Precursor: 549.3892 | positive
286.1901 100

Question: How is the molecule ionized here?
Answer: [2M+Na]+
Question: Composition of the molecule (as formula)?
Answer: C15H25N3O
Question: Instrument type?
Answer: Bruker timsTOF Pro 2
Question: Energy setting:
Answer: stepped 20/40/60 eV
Question: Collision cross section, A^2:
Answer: 236.8
